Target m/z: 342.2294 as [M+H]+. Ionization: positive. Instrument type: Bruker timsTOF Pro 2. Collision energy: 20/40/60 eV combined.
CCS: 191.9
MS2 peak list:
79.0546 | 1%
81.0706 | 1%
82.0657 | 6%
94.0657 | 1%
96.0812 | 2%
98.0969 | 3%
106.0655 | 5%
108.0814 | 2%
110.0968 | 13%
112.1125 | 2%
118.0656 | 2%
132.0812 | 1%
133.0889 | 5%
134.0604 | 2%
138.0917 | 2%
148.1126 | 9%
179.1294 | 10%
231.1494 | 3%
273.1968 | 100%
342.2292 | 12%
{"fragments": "273.1968 C17H25N2O+, 179.1294 C9H15N4+, 148.1126 C10H14N+, 110.0968 C7H12N+, 82.0657 C5H8N+", "formula": "C19H27N5O", "groups": "amide, tertiary amine, benzene ring, piperidine", "smiles": "CC(C)c1ccccc1NC(=O)CN1CCC(Cn2ccnn2)CC1"}
